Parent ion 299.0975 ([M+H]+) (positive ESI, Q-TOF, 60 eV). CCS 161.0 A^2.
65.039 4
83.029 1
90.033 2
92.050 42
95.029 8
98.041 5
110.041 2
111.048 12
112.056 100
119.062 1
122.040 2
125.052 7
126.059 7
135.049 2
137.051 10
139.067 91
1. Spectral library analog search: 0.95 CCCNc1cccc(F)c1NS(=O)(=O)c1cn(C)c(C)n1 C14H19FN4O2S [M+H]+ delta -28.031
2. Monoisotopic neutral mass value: 298.0900
3. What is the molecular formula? C12H15FN4O2S
4. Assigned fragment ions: 139.067 C7H8FN2+, 137.051 C7H6FN2+, 125.052 C6H6FN2+, 112.056 C6H7FN+, 95.029 C6H4F+, 92.050 C6H6N+
5. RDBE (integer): 7
6. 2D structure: CCCNc1cccc(F)c1NS(=O)(=O)c1c[nH]cn1
